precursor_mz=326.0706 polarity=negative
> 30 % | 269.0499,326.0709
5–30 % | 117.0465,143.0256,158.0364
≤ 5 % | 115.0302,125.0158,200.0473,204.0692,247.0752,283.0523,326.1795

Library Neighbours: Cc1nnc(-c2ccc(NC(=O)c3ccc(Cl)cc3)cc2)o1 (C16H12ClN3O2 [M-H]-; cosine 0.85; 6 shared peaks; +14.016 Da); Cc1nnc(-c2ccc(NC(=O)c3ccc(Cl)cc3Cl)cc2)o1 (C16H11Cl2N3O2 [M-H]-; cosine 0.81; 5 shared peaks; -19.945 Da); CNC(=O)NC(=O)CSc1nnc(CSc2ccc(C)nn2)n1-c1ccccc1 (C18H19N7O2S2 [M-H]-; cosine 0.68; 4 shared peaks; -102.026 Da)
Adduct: [M-H]-
Neutral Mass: 327.0775
Candidate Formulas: C17H14ClN3O2 (+1.3 ppm), C14H15ClFN3O3 (-2.2 ppm), C15H19ClNO3P (-3.8 ppm), C12H16F3NO4S (+8.1 ppm); 72 CHNOPSFCl formulas within 10 ppm
Formula: C17H14ClN3O2
Precursor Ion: C17H13ClN3O2-
Smiles: Cc1nnc(-c2ccc(NC(=O)c3cccc(Cl)c3C)cc2)o1
Instrument: Bruker timsTOF Pro 2
Collision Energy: stepped 20/40/60 eV
Ccs: 182.3
